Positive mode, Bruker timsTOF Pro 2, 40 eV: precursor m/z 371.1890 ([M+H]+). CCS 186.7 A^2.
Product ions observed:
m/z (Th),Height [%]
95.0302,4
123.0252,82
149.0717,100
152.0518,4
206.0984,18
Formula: C20H23FN4O2
Smiles: c1(C(=O)N2CCC(NC(=O)c3[nH]nc4c3CCCC4)CC2)ccccc1F
Name: N-[1-(2-fluorobenzoyl)piperidin-4-yl]-4,5,6,7-tetrahydro-2H-indazole-3-carboxamide
